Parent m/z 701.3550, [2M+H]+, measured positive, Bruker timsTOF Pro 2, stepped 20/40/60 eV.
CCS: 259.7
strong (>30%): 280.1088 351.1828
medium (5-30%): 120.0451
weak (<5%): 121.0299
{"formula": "C20H22N4O2", "fragments": "351.1828 C20H23N4O2+; 280.1088 C16H14N3O2+; 120.0451 C7H6NO+", "smiles": "O=C(Nc1ccc(C(=O)N2CCCC2)cc1)C1CCc2ncncc2C1"}
